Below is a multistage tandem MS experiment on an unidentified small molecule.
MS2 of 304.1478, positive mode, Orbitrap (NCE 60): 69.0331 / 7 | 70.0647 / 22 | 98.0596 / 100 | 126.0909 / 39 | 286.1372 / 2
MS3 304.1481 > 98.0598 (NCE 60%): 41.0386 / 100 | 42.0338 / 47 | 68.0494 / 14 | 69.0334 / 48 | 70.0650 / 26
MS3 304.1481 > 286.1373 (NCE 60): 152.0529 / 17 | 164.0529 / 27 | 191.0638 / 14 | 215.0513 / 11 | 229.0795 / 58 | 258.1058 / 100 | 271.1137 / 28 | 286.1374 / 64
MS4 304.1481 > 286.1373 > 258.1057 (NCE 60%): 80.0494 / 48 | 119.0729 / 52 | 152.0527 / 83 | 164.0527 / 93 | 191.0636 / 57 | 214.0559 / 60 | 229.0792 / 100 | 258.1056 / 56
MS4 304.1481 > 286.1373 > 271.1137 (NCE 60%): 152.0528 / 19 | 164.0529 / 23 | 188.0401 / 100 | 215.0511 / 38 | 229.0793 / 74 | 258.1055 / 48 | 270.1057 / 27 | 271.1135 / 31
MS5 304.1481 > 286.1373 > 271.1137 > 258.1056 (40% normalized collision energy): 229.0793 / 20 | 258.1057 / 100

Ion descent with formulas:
C16H22N3OS+ -(C11H14N2S)-> C5H8NO+
C16H22N3OS+ -(H2O)-> C16H20N3S+ -(C2H4)-> C14H16N3S+
C16H22N3OS+ -(H2O)-> C16H20N3S+ -(CH3)-> C15H17N3S+ -(CH)-> C14H16N3S+
Which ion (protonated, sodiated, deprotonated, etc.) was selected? [M+H]+. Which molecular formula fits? C16H21N3OS. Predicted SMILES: N(CCCN1CCCC1=O)c1nc2c(CC)cccc2s1.
